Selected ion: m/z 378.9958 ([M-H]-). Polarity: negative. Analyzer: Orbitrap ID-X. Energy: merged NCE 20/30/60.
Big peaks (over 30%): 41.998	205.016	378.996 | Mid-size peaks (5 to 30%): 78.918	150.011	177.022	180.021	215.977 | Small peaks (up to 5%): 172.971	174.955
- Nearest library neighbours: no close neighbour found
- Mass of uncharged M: 380.0040
- Which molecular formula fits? C15H14BrClN4O
- Mass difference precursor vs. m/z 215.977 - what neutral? C9H6ClN
- Annotated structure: Cc1c(Br)c(C(=O)NCc2cc3cc(Cl)ccc3[nH]2)nn1C
